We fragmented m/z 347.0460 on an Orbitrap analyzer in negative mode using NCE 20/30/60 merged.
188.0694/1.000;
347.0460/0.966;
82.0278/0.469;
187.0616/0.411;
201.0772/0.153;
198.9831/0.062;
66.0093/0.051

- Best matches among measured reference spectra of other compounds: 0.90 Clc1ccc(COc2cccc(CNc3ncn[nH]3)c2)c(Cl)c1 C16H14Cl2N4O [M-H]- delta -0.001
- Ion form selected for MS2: [M-H]-
- Molecular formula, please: C16H14Cl2N4O
- What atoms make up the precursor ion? C16H13Cl2N4O-
- Identify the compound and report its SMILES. Clc1cccc(Cl)c1COc1cccc(CNc2ncn[nH]2)c1
